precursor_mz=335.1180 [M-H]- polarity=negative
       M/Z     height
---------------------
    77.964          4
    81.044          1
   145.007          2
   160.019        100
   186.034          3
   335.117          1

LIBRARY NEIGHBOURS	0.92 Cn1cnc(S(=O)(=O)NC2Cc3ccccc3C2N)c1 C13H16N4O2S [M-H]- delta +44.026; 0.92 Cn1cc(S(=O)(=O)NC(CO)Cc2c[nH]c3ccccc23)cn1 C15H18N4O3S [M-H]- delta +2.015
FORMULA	C15H20N4O3S
FRAGMENTS	160.019 C4H6N3O2S-, 77.964 NO2S-
GROUPS	methoxy, aniline nitrogen, sulfonamide, benzene ring, pyrrolidine, pyrazole
NAME	N-[1-(2-methoxyphenyl)pyrrolidin-3-yl]-1-methyl-1H-pyrazole-5-sulfonamide
SMILES	COc1ccccc1N1CCC(NS(=O)(=O)c2ccnn2C)C1
INSTRUMENT	Bruker timsTOF Pro 2
COLLISION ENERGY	40 eV
CCS	189.8
